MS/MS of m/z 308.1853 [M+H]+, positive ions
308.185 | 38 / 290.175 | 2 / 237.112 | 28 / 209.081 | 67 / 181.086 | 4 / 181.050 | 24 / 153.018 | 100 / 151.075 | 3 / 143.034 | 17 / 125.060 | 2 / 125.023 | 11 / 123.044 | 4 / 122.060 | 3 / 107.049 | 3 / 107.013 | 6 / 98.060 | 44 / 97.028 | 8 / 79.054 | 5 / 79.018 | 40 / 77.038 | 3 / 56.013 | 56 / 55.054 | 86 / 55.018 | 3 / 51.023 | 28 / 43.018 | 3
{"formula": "C17H25NO4", "fragments": "237.112 C13H17O4+; 209.081 C11H13O4+; 181.086 C10H13O3+; 98.060 C5H8NO+; 79.018 C5H3O+; 56.013 C2H2NO+; 55.054 C4H7+; 51.023 C4H3+", "neutral_losses": "C4H9N (pyrrolidine) to 237.112", "diagnostic_ions": "77.038 = phenyl", "rdbe": "6", "smiles": "CCOc1cc(C(=O)N2CCCC2)cc(OCC)c1OCC", "instrument": "Orbitrap ID-X, MSn scans merged into one pseudo-MS2", "collision_energy": "NCE 20/30/40/60 merged"}
